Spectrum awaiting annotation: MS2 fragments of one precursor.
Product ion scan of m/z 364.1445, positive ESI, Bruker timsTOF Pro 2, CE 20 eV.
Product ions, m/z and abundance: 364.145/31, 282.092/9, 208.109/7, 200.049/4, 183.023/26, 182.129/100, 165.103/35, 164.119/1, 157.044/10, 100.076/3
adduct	[M+H]+
formula	C16H21N5O3S
smiles	Cn1cc(C2OCCCC2NC(=O)Nc2nc3c(s2)COCC3)cn1
